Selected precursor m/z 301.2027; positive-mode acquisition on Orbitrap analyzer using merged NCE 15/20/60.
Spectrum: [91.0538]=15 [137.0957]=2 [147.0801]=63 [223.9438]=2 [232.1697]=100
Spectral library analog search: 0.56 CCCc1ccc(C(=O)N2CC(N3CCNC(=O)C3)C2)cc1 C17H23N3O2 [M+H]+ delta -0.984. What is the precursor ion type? [M+H]+. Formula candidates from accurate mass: C17H24N4O (+1.4 ppm), C14H25FN4O2 (-2.4 ppm), C15H29N2O2P (-4.1 ppm); 6 CHNOPSFCl formulas within 5 ppm. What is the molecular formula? C17H24N4O. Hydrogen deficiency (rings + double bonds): 8. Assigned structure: c1cn(CC(NC(=O)c2ccc(CCC)cc2)C(C)C)nn1.
